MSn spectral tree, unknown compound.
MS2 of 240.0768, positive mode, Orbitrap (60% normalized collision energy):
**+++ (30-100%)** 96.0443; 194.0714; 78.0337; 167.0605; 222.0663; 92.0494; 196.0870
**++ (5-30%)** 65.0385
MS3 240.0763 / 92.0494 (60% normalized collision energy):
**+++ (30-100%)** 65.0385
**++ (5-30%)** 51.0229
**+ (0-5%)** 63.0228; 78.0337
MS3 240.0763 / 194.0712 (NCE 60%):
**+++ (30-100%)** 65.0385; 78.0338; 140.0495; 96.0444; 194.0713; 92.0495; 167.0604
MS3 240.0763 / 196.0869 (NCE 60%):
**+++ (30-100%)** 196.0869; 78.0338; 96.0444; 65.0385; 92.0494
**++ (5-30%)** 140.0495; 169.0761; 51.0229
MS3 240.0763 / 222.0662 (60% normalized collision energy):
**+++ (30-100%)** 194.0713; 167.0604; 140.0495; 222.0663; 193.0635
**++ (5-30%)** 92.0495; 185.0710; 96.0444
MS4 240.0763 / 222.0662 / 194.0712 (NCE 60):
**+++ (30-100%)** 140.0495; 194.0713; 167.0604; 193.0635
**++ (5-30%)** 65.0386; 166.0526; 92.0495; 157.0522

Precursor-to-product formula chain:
C13H10N3O2+, minus CH2O2 gives C12H8N3+
C13H10N3O2+, minus CO2 gives C12H10N3+
C13H10N3O2+, minus H2O gives C13H8N3O+, minus CO gives C12H8N3+
Adduct	[M+H]+
Formula	C13H9N3O2
Smiles	O=C(O)c1cccnc1-n1cnc2ccccc21
Name	2-(1H-benzimidazol-1-yl)nicotinic acid
